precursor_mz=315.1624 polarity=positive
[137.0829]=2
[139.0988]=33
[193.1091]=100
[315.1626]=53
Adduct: [M+H]+
Candidate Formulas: C19H23ClN2 (+0.5 ppm), C17H19FN4O (+2.7 ppm), C17H27FS2 (+4.1 ppm), C8H23ClN8O3 (-9.7 ppm); 34 CHNOPSFCl formulas within 10 ppm
Formula: C17H19FN4O
Fragments: 193.1091 C9H13N4O+
Smiles: O=C(C1CCC1c1ccc(F)cc1)N1CCC(c2nnc[nH]2)C1
Instrument: Bruker timsTOF Pro 2
Collision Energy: 20 eV
Ccs: 173.7
